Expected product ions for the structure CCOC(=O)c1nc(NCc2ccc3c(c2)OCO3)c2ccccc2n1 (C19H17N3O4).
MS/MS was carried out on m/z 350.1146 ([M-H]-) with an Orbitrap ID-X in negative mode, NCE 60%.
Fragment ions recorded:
<peaks>
93.0339[0.19]
102.0343[0.10]
117.0452[1.00]
118.0292[0.05]
120.0448[0.05]
121.0288[0.06]
131.0370[0.08]
132.0447[0.15]
142.0403[0.49]
144.0559[0.30]
160.0396[0.04]
216.0770[0.04]
223.0866[0.06]
248.0822[0.10]
251.0815[0.04]
278.0926[0.07]
</peaks>
